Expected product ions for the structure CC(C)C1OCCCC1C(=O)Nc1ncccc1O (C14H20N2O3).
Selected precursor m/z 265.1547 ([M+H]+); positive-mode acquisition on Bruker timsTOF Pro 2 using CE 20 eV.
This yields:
short: 71.050 [C4H7O+], 137.097 [C9H13O+], 193.098 [C10H13N2O2+] | medium: 109.102 [C8H13+], 127.112 [C8H15O+], 247.145 [C14H19N2O2+] | tall: 111.056 [C5H7N2O+], 137.035 [C6H5N2O2+], 155.107 [C9H15O2+], 265.155 [C14H21N2O3+]
CCS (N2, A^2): 162.2
